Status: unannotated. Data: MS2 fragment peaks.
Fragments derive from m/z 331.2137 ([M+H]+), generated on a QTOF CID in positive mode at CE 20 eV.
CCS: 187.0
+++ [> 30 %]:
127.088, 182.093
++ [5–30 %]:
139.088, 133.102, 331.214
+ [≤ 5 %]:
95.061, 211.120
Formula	C18H26N4O2
Smiles	COCCn1cc(CNC(=O)NCc2c(C)cc(C)cc2C)cn1
